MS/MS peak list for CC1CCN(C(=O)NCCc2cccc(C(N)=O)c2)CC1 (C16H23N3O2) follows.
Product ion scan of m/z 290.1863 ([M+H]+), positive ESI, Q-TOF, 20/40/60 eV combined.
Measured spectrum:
77.0393 3
91.0543 2
98.0972 100
100.1125 59
103.0546 8
105.0703 2
118.0658 4
126.0917 21
131.0502 6
174.0563 6
273.1602 27
290.1868 27
CCS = 161.3
